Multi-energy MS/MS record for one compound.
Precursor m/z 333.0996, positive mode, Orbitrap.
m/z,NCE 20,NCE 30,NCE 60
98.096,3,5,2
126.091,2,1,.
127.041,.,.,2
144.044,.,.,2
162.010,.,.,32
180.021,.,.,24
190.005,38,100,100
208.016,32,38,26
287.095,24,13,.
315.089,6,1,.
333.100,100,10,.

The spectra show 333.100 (C17H18ClN2O3+) as the strongest signal at low energy, with 190.005 (C10H5ClNO+) taking its place at high energy.
Adduct: [M+H]+
Formula: C17H17ClN2O3
Smiles: CC1(C(=O)O)CCCN(C(=O)c2ccc(Cl)c3cccnc23)C1
